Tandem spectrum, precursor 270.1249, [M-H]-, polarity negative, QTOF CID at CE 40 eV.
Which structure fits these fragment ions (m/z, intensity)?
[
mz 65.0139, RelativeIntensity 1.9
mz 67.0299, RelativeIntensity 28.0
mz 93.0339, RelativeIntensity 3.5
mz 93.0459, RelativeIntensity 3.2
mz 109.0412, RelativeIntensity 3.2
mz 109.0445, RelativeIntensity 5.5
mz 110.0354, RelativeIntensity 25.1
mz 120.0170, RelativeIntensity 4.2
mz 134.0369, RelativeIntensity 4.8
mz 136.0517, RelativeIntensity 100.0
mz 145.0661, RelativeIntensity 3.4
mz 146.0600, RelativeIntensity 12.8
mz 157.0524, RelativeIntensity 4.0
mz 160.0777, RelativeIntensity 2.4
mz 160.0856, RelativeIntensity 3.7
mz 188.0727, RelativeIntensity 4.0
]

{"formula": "C15H17N3O2", "groups": "amide; methoxy; benzene ring; pyrazole", "smiles": "COc1cccc(C2CC(NC(=O)c3cc[nH]n3)C2)c1"}
